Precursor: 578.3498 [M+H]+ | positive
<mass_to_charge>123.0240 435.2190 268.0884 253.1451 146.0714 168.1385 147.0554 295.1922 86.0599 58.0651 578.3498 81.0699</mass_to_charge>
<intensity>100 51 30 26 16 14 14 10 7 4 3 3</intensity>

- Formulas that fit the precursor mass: C26H52N5O5PS (-0.3 ppm), C33H44FN5O3 (-0.5 ppm), C26H50F3NO9 (-2.2 ppm), C26H55ClF2N3O2PS (+2.8 ppm), C22H47ClF3N9O3 (-3.0 ppm); 102 CHNOPSFCl formulas within 5 ppm
- What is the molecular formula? C33H44FN5O3
- RDBE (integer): 14
- What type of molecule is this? Benzoic acids and derivatives
- Name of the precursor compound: Belizatinib
- Tentative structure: CC(C)NC(=O)C1CCC(n2c(NC(=O)c3ccc(F)cc3)nc3ccc(CN4CCC(C(C)(C)O)CC4)cc32)CC1
- Instrument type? Orbitrap ID-X
- CE: stepped or merged NCE 20/30/60
